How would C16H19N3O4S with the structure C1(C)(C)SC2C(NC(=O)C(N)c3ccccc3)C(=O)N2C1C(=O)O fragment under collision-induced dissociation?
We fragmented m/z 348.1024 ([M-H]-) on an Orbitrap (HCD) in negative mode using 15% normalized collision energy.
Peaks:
big peaks (over 30%): 207.059 [C10H11N2OS-] | mid-size peaks (5 to 30%): 304.111 [C15H18N3O2S-]
